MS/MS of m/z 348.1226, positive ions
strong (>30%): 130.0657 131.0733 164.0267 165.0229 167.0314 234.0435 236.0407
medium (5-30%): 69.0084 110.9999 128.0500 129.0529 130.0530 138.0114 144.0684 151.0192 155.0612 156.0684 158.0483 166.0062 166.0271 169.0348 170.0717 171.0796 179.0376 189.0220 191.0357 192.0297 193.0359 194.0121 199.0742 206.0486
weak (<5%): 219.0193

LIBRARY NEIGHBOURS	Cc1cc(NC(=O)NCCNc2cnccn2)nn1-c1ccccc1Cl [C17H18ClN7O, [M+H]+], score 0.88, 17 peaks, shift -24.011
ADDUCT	[M+H]+
NEUTRAL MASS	347.1149
FORMULA	C16H18ClN5O2
PRECURSOR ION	C16H19ClN5O2+
FRAGMENTS	234.0435 C11H9ClN3O+, 156.0684 C10H8N2+, 155.0612 C10H7N2+
SMILES	CCN1CN(C(=O)Nc2cc(C)n(-c3cccc(Cl)c3)n2)CC1=O
INSTRUMENT	Bruker timsTOF Pro 2
COLLISION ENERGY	60 eV
CCS	190.1
